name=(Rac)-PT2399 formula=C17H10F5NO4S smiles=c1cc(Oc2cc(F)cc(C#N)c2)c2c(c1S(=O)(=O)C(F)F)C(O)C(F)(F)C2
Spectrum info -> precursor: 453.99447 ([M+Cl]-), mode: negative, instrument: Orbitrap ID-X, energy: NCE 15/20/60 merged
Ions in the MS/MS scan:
peaks = [
    (136.01999, 42, "C7H3FNO-"),
    (163.01970, 11, "C9H4FO2-"),
    (244.03950, 15),
    (348.01290, 46),
    (368.01927, 6, "C16H9F3NO4S-"),
    (398.00983, 100, "C17H8F4NO4S-"),
    (418.01624, 18, "C17H9F5NO4S-"),
    (453.99275, 44)
]
